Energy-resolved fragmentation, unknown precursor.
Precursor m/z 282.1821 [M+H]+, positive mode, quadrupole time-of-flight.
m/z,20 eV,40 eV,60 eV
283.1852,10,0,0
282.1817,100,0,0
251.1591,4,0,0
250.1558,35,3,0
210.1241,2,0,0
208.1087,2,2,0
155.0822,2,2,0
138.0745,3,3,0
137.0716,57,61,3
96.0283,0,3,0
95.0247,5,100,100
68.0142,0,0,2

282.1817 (C14H24N3O3+) is most intense at low collision energy but is overtaken by 95.0247 (C4H3N2O+) at high collision energy.
Fragments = 250.1558 C13H20N3O2+; 137.0716 C7H9N2O+; 95.0247 C4H3N2O+
Formula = C14H23N3O3
Smiles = COCC1CC(OC)CN1C(=O)c1cn(C(C)C)cn1
